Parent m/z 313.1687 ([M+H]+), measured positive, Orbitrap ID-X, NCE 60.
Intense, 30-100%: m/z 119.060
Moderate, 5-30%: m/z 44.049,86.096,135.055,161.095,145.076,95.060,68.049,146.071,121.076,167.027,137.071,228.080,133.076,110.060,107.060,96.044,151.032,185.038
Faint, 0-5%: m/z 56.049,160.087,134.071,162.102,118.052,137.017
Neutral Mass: 312.1620
Precursor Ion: C14H25N4O2S+
Fragments: 167.027 C7H7N2OS+, 161.095 C9H11N3+, 145.076 C9H9N2+, 121.076 C7H9N2+, 119.060 C7H7N2+, 86.096 C5H12N+, 68.049 C4H6N+, 44.049 C2H6N+
Formula: C14H24N4O2S
Rdbe: 5
Groups: tertiary amine, aniline nitrogen, sulfonamide, pyridine, piperazine
Smiles: CCNS(=O)(=O)c1cccnc1N1CCN(C(C)C)CC1
